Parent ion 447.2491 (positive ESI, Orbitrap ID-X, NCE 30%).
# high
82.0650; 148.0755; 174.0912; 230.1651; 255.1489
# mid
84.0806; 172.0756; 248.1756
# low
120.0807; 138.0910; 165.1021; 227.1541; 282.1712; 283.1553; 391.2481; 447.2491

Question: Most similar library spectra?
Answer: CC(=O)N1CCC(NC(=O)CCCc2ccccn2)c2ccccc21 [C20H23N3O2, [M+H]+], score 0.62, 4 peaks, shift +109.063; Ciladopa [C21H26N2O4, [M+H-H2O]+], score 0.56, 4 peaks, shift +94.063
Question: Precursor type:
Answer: [M+H]+
Question: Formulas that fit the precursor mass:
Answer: C30H32F2O (-0.7 ppm), C19H41Cl2FN4S (+1.2 ppm), C25H30N6O2 (-2.7 ppm), C23H37F2O4P (+4.6 ppm), C15H39N6O5PS (-4.9 ppm); 61 CHNOPSFCl formulas within 5 ppm
Question: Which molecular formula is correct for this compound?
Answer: C25H30N6O2
Question: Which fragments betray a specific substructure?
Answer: 84.0806 = tetrahydropyridinium (piperidine type)
Question: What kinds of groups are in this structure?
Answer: amide; aniline nitrogen; benzene ring; piperidine
Question: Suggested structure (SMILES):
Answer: n1nn(-c2ccc(C)c(C)c2)cc1C(=O)N1CCC(NC(=O)c2cccc(N(C)C)c2)CC1
